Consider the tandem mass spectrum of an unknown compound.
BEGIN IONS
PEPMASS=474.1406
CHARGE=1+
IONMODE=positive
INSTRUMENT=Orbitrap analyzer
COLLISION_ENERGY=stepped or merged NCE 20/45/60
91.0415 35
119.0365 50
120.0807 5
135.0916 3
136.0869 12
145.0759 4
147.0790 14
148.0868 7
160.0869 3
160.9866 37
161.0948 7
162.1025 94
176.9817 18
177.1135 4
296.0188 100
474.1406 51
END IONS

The [M+H]+ assignment implies a neutral mass of 474.1406 - 1.0073 = 473.1333 Da.
Accurate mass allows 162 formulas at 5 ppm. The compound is C22H21F2N5O3S (0.0 ppm, 14 rings plus double bonds).
Which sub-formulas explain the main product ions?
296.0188 C13H8F2NO3S+, loss of C9H14N4
176.9817 C6H3F2O2S+, loss of C16H19N5O
162.1025 C9H12N3+, loss of C13H10F2N2O3S
161.0948 C9H11N3+, loss of C13H11F2N2O3S
160.9866 C6H3F2OS+, loss of C16H19N5O2
147.0790 C8H9N3+, loss of C14H13F2N2O3S
136.0869 C7H10N3+, loss of C15H12F2N2O3S
Cleaved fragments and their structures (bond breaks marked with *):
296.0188 *C(=O)c1cccc(NS(=O)(=O)c2ccc(F)c(F)c2)c1
176.9817 *S(=O)(=O)c1ccc(F)c(F)c1
161.0948 *c1nccc(C2CCCN(*)C2)n1
What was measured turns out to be Nc1nccc(C2CCCN(C(=O)c3cccc(NS(=O)(=O)c4ccc(F)c(F)c4)c3)C2)n1, i.e. C22H21F2N5O3S.
